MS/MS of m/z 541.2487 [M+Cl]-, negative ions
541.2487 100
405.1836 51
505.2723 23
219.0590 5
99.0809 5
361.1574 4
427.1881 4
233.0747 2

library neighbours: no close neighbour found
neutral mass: 506.2814
candidate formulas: C23H36ClFN10 (-0.8 ppm), C28H40F2N2O2S (+2.8 ppm), C24H46ClF3O3S (-3.0 ppm), C27H42N2O5S (-4.2 ppm); 93 CHNOPSFCl formulas within 5 ppm
formula: C27H42N2O5S
fragments: 505.2723 C27H41N2O5S-
smiles: C1(O)C(C)CCCC2(C)OC2CC(C(C)=Cc2csc(C)n2)NC(=O)CC(O)C(C)(C)C(=O)C1C
name: Ixabepilone
instrument: Orbitrap ID-X, MSn scans merged into one pseudo-MS2
collision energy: NCE 20/30/40/60 merged
